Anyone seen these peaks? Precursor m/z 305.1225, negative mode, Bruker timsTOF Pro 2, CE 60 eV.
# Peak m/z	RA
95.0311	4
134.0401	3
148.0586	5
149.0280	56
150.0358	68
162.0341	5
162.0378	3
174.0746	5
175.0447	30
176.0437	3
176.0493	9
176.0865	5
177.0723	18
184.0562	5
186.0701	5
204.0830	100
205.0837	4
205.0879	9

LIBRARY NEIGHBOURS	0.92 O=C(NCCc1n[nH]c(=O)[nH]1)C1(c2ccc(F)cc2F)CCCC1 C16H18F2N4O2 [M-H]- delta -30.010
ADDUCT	[M-H]-
FORMULA	C15H16F2N4O
FRAGMENTS	204.0830 C12H11FNO-, 184.0562 C12H7FN-, 177.0723 C11H10FO-, 176.0865 C11H11FN-, 150.0358 C8H5FNO-
NAME	1-(2,4-difluorophenyl)-N-[(4H-1,2,4-triazol-3-yl)methyl]cyclopentane-1-carboxamide
SMILES	n1nc[nH]c1CNC(=O)C1(c2ccc(F)cc2F)CCCC1
